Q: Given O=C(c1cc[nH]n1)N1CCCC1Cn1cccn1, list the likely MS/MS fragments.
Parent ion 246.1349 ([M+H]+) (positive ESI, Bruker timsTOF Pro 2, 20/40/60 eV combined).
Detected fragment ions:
84.0812	128	C5H10N+
95.0245	372	C4H3N2O+
178.0987	999	C9H12N3O+
246.1353	51	C12H16N5O+
CCS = 151.3
